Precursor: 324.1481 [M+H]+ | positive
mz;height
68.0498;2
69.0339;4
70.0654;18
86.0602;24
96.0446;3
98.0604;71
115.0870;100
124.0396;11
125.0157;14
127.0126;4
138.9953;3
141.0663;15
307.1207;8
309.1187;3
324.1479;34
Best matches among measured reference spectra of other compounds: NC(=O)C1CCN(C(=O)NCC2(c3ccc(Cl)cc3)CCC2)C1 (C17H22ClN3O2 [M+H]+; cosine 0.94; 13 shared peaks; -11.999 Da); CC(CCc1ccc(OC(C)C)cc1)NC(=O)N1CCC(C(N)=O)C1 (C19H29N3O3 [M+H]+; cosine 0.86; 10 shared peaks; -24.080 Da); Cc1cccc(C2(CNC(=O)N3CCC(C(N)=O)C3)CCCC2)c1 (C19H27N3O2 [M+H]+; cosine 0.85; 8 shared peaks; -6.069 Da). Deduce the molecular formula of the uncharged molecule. C16H22ClN3O2. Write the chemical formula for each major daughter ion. 115.0870 C5H11N2O+, 98.0604 C5H8NO+, 86.0602 C4H8NO+. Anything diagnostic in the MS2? 125.0157 = chlorobenzyl; 70.0654 = pyrrolinium (proline/pyrrolidine immonium). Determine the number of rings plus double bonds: 7. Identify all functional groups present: amide; urea; benzene ring; pyrrolidine; aryl chloride. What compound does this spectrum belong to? N1-[2-(2-chlorophenyl)-2-methylpropyl]pyrrolidine-1,3-dicarboxamide. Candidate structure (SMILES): CC(C)(CNC(=O)N1CCC(C(N)=O)C1)c1ccccc1Cl. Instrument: Bruker timsTOF Pro 2. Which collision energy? stepped 20/40/60 eV. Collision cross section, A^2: 170.4.
